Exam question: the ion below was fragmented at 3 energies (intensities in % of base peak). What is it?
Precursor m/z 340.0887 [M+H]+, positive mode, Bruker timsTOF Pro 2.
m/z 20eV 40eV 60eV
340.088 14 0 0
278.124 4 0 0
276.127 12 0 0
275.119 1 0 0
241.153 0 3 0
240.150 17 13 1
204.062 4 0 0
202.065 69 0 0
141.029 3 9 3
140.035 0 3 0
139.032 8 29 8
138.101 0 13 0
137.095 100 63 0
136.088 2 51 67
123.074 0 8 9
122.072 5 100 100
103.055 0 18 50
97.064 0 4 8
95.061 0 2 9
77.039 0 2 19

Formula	C15H18ClN3O2S
Smiles	Cc1nnc(CS(=O)(=O)C(C)c2ccccc2Cl)n1C1CC1
